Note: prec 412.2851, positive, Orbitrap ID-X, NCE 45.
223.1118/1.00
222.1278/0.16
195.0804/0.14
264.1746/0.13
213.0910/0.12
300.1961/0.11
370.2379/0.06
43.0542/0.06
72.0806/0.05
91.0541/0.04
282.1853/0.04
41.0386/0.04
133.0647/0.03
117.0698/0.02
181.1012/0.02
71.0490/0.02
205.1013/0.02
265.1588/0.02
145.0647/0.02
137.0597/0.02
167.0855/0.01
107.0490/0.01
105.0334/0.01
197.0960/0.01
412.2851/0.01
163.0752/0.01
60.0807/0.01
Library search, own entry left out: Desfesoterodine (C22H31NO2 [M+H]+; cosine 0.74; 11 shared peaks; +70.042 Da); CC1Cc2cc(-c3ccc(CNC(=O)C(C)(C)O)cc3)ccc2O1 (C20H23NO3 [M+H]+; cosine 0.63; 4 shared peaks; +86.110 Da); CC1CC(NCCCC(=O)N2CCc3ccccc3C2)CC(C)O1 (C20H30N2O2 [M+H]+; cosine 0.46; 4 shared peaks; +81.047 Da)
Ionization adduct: [M+H]+
Molecular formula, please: C26H37NO3
Can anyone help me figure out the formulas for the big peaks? 370.2379 C23H32NO3+, 300.1961 C19H26NO2+, 264.1746 C19H22N+, 223.1118 C16H15O+, 213.0910 C14H13O2+, 195.0804 C14H11O+, 72.0806 C4H10N+, 43.0542 C3H7+
Annotation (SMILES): CC(C)C(=O)Oc1ccc(CO)cc1C(CCN(C(C)C)C(C)C)c1ccccc1
What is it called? Fesoterodine
